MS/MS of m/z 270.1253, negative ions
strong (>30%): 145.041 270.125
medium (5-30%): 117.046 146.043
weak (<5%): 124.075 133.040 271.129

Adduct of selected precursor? [M-H]-. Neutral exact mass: 271.1321. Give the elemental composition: C15H17N3O2. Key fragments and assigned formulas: 145.041 C8H5N2O-; 117.046 C7H5N2-. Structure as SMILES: c1cc2[nH]c(=O)[nH]c2cc1CNC(=O)C1CC=CCC1. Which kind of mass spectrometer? Bruker timsTOF Pro 2. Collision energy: 20/40/60 eV combined. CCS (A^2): 175.9.
